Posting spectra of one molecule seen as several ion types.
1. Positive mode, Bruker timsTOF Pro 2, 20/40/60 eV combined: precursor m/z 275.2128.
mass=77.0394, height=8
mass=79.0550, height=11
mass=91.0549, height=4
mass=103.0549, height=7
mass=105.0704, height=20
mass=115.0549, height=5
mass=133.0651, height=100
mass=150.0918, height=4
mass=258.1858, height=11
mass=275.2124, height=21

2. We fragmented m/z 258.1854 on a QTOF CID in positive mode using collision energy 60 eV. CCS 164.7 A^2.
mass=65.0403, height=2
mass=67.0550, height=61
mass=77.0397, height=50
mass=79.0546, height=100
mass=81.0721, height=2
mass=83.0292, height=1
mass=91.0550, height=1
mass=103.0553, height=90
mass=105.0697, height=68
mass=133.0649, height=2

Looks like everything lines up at 274.2055 from 275.2128 as [M+H]+, 274.2047 from 258.1854 as [M+H-NH3]+ neutral.
1. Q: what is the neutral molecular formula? C17H26N2O
2. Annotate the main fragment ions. from the [M+H]+ precursor, 258.1858 C17H24NO+; 133.0651 C9H9O+; 105.0704 C8H9+; 79.0550 C6H7+; 77.0394 C6H5+
3. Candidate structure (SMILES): CCc1ccccc1C(=O)NCC1CCC(CN)CC1
4. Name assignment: 2-ethyl-N-{[(1r,4r)-4-(aminomethyl)cyclohexyl]methyl}benzamide
